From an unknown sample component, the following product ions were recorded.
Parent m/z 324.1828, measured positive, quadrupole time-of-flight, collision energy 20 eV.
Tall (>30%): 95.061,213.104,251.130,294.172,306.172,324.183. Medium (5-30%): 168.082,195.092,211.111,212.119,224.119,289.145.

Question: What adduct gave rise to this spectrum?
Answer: [M+H]+
Question: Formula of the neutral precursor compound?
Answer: C18H21N5O
Question: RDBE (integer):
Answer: 11
Question: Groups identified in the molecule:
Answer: secondary amine, benzene ring, pyrazole
Question: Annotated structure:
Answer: Cn1ccc(CNC2CCOC2c2ccnn2-c2ccccc2)n1
